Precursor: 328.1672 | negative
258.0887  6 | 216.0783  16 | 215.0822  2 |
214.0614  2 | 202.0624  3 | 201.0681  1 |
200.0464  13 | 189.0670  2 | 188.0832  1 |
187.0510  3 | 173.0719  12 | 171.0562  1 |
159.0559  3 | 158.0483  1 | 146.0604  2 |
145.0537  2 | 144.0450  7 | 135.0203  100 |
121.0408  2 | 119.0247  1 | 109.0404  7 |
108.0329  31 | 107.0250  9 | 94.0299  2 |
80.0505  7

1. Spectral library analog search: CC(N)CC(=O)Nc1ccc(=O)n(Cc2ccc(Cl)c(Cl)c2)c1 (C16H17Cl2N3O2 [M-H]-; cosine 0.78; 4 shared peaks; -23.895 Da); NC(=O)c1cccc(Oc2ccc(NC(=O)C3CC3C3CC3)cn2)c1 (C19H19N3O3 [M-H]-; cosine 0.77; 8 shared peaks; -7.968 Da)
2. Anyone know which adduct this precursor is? [M-H]-
3. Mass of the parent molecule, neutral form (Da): 329.1739
4. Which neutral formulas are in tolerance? C18H23N3O3 (+1.6 ppm), C14H27F3NO2P (+4.0 ppm), C14H29ClFNO4 (-7.4 ppm); 35 CHNOPSFCl formulas within 10 ppm
5. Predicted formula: C18H23N3O3
6. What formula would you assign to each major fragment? 216.0783 C11H10N3O2-, 173.0719 C10H9N2O-, 144.0450 C9H6NO-, 135.0203 C6H3N2O2-, 109.0404 C5H5N2O-, 108.0329 C5H4N2O-, 107.0250 C5H3N2O-, 80.0505 C5H6N-
7. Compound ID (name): 3-acetyl-N-[6-(cyclopentyloxy)pyridin-3-yl]-3-azabicyclo[3.1.0]hexane-1-carboxamide
8. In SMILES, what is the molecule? CC(=O)N1CC2CC2(C(=O)Nc2ccc(OC3CCCC3)nc2)C1
9. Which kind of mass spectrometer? Bruker timsTOF Pro 2
10. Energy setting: 60 eV
11. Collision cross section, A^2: 194.2
